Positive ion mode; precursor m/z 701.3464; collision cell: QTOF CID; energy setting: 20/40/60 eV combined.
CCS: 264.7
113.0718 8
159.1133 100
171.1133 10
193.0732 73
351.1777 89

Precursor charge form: [2M+H]+. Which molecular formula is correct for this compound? C15H22N6O4. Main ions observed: 351.1777 C15H23N6O4+, 193.0732 C8H9N4O2+, 171.1133 C8H15N2O2+, 159.1133 C7H15N2O2+, 113.0718 C5H9N2O+. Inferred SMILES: CCOC(=O)N1CCN(Cc2nc3c([nH]2)c(=O)n(C)c(=O)n3C)CC1.
